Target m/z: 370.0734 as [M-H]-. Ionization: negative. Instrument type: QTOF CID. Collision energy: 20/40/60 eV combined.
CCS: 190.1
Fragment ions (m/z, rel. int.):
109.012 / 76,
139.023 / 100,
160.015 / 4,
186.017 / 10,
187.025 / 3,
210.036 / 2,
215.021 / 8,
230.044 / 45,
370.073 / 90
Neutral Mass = 371.0803
Precursor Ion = C17H15F3NO3S-
Fragments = 186.017 C8H3F3NO-; 139.023 C7H7OS-; 109.012 C6H5S-
Formula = C17H16F3NO3S
Rdbe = 9
Groups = amide; methoxy; benzene ring; thiophene; trifluoromethyl
Smiles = COc1ccc(CNC(=O)c2cc3c(s2)CCOC3)c(C(F)(F)F)c1
